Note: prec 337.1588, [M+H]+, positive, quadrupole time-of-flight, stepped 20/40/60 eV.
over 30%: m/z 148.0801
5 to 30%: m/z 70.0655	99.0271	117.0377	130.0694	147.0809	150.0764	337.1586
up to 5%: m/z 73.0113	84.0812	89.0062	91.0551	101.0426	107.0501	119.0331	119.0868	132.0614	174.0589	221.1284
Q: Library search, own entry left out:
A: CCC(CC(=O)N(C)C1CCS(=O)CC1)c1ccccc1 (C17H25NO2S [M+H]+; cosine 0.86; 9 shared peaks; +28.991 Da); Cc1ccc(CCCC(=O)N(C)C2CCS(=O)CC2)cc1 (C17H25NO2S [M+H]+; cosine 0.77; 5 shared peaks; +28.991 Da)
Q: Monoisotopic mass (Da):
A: 336.1508
Q: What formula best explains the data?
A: C17H24N2O3S
Q: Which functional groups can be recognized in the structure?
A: urea, benzene ring
Q: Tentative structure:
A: CN(C(=O)NCC1CCOc2ccccc21)C1CCS(=O)CC1
